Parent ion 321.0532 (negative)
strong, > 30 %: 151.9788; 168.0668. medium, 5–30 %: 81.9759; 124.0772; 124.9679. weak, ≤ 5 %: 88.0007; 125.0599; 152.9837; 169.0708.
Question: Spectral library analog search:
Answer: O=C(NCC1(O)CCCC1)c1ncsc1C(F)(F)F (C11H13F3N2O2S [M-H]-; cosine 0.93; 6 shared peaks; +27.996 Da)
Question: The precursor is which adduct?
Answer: [M-H]-
Question: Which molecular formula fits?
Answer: C12H13F3N2O3S
Question: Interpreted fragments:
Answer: 168.0668 C8H10NO3-, 151.9788 C4HF3NS-, 124.0772 C7H10NO-, 81.9759 C3NS-
Question: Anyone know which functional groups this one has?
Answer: carboxylic acid; amide; thiazole; trifluoromethyl
Question: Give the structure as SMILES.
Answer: OC(=O)C1CCC(NC(=O)c2ncsc2C(F)(F)F)CC1
Question: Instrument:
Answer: Bruker timsTOF Pro 2
Question: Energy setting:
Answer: 40 eV
Question: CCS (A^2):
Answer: 169.1
